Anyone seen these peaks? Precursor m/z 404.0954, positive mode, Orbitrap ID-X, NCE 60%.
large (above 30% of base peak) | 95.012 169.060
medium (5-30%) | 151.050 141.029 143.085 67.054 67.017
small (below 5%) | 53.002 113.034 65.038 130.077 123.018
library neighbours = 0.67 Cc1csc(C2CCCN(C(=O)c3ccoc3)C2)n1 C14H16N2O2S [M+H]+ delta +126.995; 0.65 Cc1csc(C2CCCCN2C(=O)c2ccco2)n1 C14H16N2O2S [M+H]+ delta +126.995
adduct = [M+H]+
neutral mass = 403.0895
formula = C19H22BrN3O2
fragments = 151.050 C7H7N2O2+, 143.085 C11H11+, 67.054 C5H7+, 67.017 C4H3O+, 53.002 C3HO+
smiles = CCn1nc(C(=O)N2CCC(C)(c3ccc(Br)cc3)CC2)ccc1=O
